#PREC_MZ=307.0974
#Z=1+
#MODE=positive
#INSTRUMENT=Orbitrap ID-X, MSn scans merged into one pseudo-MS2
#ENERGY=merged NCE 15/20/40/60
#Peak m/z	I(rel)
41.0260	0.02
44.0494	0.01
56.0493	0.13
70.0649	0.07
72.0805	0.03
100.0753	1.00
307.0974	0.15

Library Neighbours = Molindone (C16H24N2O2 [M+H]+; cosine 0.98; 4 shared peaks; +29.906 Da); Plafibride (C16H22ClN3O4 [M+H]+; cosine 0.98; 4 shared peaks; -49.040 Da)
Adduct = [M+H]+
Neutral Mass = 306.0899
Candidate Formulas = C12H20ClN2O3P (+0.4 ppm), C12H14N6O2S (+0.7 ppm), C17H19FS2 (-3.6 ppm), C10H21Cl2FN2O3 (-3.9 ppm); 29 CHNOPSFCl formulas within 5 ppm
Formula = C12H14N6O2S
Smiles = Cc1cc(-c2nn3c(CN4CCOCC4)nnc3s2)no1
